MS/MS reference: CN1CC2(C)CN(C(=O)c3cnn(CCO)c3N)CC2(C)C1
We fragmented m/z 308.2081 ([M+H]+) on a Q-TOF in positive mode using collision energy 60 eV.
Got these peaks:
strong [> 30 %]: 110.035
medium [5–30 %]: 110.097 136.051 153.139 154.062 155.155
weak [≤ 5 %]: 124.113
Collision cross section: 171.2
